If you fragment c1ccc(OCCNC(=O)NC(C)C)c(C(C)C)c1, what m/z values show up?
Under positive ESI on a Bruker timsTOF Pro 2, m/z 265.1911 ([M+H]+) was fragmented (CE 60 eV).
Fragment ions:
major: 77.039; 87.056
moderate: 91.055; 95.049; 107.050
minor: 103.054; 115.053; 117.070; 119.048; 129.102
